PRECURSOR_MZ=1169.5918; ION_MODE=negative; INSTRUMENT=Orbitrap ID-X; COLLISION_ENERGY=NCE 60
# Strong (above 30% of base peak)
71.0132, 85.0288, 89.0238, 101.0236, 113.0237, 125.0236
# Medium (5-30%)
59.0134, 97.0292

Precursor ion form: [M+HCOO]-. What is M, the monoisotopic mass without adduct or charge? 1124.5979. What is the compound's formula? C54H92O24. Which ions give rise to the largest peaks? 113.0237 C5H5O3-; 101.0236 C4H5O3-; 89.0238 C3H5O3-; 85.0288 C4H5O2-; 71.0132 C3H3O2-. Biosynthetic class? Terpenoids; Triterpenoids; Cucurbitane triterpenoids. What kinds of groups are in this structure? alcohol; glycoside; steroid-type tetracycle. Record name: Siamenoside I. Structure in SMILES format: C(C)(C)(O)C(CCC(C)C1CCC2(C)C3CC=C4C(CCC(OC5OC(CO)C(O)C(O)C5O)C4(C)C)C3(C)C(O)CC12C)OC1OC(COC2OC(CO)C(O)C(O)C2O)C(O)C(O)C1OC1OC(CO)C(O)C(O)C1O. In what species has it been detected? Siraitia siamensis, Siraitia grosvenorii.
